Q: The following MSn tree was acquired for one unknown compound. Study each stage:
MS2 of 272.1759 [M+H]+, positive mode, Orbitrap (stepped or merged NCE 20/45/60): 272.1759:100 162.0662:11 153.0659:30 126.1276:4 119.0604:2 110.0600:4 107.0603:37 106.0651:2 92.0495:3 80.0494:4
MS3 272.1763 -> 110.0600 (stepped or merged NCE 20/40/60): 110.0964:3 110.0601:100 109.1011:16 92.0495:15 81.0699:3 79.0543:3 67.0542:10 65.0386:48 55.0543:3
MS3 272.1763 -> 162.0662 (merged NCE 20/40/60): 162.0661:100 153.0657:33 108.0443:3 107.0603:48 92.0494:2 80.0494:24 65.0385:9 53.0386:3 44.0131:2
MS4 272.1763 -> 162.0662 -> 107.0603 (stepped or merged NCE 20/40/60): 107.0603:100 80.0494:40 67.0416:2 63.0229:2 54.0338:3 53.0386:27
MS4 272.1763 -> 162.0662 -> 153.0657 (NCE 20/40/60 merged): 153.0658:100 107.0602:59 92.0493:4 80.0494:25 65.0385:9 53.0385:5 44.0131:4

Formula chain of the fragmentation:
C16H22N3O+ -(C10H14N2)-> C6H8NO+
C16H22N3O+ -(C8H14)-> C8H8N3O+ -(C2HNO)-> C6H7N2+
Top-ranked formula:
C16H21N3O
Proper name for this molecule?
N-(4,4-dimethylcyclohexyl)imidazo[1,5-a]pyridine-6-carboxamide
Give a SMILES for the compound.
CC1(C)CCC(NC(=O)c2ccc3cncn3c2)CC1
